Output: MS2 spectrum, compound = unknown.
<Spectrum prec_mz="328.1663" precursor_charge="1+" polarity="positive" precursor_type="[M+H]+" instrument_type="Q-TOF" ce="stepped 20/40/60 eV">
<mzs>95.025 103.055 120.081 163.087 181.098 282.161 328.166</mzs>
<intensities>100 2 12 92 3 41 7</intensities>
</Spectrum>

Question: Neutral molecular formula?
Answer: C18H21N3O3
Question: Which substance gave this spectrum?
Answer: 2-[(1-cyclopentyl-1H-pyrazol-3-yl)formamido]-3-phenylpropanoic acid
Question: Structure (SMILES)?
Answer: O=C(NC(Cc1ccccc1)C(=O)O)c1ccn(C2CCCC2)n1
